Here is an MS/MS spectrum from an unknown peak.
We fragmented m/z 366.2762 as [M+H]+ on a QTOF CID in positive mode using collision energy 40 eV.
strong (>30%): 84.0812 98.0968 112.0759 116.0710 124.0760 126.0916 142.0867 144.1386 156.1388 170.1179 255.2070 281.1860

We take [M+H]+, so the intact neutral weighs 366.2762 - 1.0073 = 365.2689 Da.
Entry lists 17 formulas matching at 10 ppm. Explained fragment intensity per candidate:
C13H35N9OS +1.1 ppm, 63%
C20H35N3O3 +3.0 ppm, 100%
C14H36N7O2P +5.8 ppm, 95%
C13H32FN9O2 +7.2 ppm, 84%
Fragment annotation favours C20H35N3O3, with a +3.0 ppm error and RDBE of 5.
Subformula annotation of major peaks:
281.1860 C15H25N2O3+, loss of C5H11N
255.2070 C14H27N2O2+, loss of C6H9NO
170.1179 C9H16NO2+, loss of C11H20N2O
144.1386 C8H18NO+, loss of C12H18N2O2
142.0867 C7H12NO2+, loss of C13H24N2O
126.0916 C7H12NO+, loss of C13H24N2O2
84.0812 C5H10N+, loss of C15H26N2O3; tetrahydropyridinium (piperidine type)
Structural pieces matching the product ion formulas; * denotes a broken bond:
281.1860 *C(=O)N1CCCC(C(=O)N2CCCC(COCC)C2)C1
255.2070 *N1CCCC(C(=O)N2CCCC(COCC)C2)C1
170.1179 *C(=O)N1CCCC(COCC)C1
144.1386 *N1CCCC(COCC)C1
The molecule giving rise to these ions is CCOCC1CCCN(C(=O)C2CCCN(C(=O)NC3CCCC3)C2)C1 (C20H35N3O3).
